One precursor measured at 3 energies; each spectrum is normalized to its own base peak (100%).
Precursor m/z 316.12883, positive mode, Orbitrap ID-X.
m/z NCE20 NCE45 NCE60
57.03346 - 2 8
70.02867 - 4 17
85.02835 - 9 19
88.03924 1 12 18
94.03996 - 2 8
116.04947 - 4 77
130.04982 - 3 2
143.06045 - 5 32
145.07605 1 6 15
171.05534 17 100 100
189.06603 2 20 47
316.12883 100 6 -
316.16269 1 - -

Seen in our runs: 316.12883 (C16H18N3O4+) tops the low-energy scan, 171.05534 (C10H7N2O+) tops the high-energy scan.
Question: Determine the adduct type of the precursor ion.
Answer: [M+H]+
Question: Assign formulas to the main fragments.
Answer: 171.05534 C10H7N2O+; 145.07605 C9H9N2+; 143.06045 C9H7N2+; 88.03924 C3H6NO2+; 85.02835 C4H5O2+; 70.02867 C3H4NO+
Question: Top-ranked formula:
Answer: C16H17N3O4
Question: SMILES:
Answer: O=C(O)CC1CN(C(=O)c2cncn2-c2ccccc2)CCO1
Question: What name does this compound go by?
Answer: 2-[4-(1-phenyl-1H-imidazole-5-carbonyl)morpholin-2-yl]acetic acid
